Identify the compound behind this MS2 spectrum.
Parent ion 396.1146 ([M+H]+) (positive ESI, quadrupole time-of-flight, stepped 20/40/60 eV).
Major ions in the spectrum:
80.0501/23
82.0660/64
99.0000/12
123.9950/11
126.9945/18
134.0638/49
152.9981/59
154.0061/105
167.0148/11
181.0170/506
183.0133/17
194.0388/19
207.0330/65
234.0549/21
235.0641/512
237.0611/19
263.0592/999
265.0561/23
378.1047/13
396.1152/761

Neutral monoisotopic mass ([M+H]+): 396.1146 - 1.0073 = 395.1073 Da
Formula: C18H22ClN3O3S, +0.7 ppm, RDBE 9 (one of 165 candidates at 10 ppm).
What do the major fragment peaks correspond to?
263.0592 C13H12ClN2O2+, loss of C5H11NOS
235.0641 C12H12ClN2O+, loss of C6H11NO2S
207.0330 C10H8ClN2O+, loss of C8H15NO2S
181.0170 C8H6ClN2O+, loss of C10H17NO2S
154.0061 C7H5ClNO+, loss of C11H18N2O2S
Pieces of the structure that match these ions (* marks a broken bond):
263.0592 *C(=O)C1CCN(c2noc3ccc(Cl)cc23)CC1
235.0641 *C1CCN(c2noc3ccc(Cl)cc23)CC1
154.0061 *c1noc2ccc(Cl)cc12
Solution: 4-[1-(5-chloro-1,2-benzoxazol-3-yl)piperidine-4-carbonyl]-2-methyl-1lambda4-thiomorpholin-1-one (C18H22ClN3O3S), SMILES CC1CN(C(=O)C2CCN(c3noc4ccc(Cl)cc34)CC2)CCS1=O.
